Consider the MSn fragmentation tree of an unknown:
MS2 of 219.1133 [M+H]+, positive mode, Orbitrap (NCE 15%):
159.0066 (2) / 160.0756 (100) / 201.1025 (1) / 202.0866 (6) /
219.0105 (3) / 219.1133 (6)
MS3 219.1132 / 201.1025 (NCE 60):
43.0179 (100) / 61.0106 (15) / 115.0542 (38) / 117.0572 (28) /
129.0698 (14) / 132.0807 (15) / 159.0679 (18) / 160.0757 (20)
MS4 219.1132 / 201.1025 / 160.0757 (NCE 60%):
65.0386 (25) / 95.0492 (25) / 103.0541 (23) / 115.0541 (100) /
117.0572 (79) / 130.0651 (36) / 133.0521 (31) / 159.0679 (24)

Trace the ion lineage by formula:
C12H15N2O2+, minus H2O gives C12H13N2O+, minus C2H3N gives C10H10NO+
FORMULA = C12H14N2O2
CLASS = Organoheterocyclic compounds > Indoles and derivatives > Hydroxyindoles
SMILES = CC(=O)NCCc1c[nH]c2ccc(O)cc12
NAME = N-Acetyl-5-hydroxytryptamine
